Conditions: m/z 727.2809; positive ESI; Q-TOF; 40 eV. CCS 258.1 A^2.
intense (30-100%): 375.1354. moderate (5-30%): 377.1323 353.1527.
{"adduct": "[2M+Na]+", "neutral_mass": "352.1457", "formula": "C17H24N2O4S"}
